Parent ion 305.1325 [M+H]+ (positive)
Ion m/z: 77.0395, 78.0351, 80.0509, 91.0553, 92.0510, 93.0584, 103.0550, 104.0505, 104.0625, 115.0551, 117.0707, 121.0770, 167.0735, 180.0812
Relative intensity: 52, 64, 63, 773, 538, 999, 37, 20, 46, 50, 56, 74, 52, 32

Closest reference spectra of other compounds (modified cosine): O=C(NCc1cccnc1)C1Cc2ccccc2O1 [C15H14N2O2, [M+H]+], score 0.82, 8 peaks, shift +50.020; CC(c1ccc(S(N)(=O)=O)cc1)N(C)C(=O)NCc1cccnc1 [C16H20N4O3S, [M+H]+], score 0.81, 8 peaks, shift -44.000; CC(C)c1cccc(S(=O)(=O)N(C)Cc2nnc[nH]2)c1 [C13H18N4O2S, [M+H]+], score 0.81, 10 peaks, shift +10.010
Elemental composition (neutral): C16H20N2O2S
Interpreted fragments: 121.0770 C7H9N2+; 117.0707 C9H9+; 93.0584 C6H7N+; 92.0510 C6H6N+; 91.0553 C7H7+; 80.0509 C5H6N+; 78.0351 C5H4N+; 77.0395 C6H5+
Do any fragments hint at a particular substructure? 91.0553 = benzyl/tropylium; 77.0395 = phenyl
Number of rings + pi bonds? 8
Structure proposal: CCCc1ccc(S(=O)(=O)N(C)Cc2ccccn2)cc1
MS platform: Bruker timsTOF Pro 2
Collision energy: 60 eV
CCS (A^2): 174.2
